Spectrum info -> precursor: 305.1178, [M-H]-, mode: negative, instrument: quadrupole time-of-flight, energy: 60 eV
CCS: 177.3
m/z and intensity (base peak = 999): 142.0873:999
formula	C12H22N2O5S
groups	carboxylic acid; sulfone; urea; piperidine
smiles	CC1CCN(C(=O)NCC(C)S(C)(=O)=O)CC1C(=O)O
name	1-[(2-methanesulfonylpropyl)carbamoyl]-4-methylpiperidine-3-carboxylic acid
